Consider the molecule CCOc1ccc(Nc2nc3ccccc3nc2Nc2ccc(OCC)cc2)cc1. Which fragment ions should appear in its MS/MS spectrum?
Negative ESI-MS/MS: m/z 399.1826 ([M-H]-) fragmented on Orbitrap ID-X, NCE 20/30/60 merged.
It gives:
strong (>30%): 341.1023 [C20H13N4O2-] 370.1417 [C22H18N4O2-] 399.1809 [C24H23N4O2-]
medium (5-30%): 118.0289 [C7H4NO-] 221.0578 222.0655 234.0655 [C14H8N3O-] 247.0611 [C14H7N4O-] 248.0686 [C14H8N4O-] 340.0944 [C20H12N4O2-]
